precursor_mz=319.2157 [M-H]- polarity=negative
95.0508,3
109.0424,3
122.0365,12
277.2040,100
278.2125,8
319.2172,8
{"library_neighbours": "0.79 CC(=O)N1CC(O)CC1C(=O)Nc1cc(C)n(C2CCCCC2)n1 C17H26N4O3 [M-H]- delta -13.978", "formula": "C17H28N4O2", "fragments": "278.2125 C15H26N4O-, 277.2040 C15H25N4O-, 122.0365 C5H4N3O-", "neutral_losses": "C2H2O (ketene) to 277.2040", "name": "1-acetyl-N-[5-methyl-1-(3-methylbutyl)-1H-pyrazol-4-yl]piperidine-2-carboxamide", "smiles": "CC(=O)N1CCCCC1C(=O)Nc1cnn(CCC(C)C)c1C", "instrument": "Bruker timsTOF Pro 2", "collision_energy": "20/40/60 eV combined", "ccs": "187.2"}
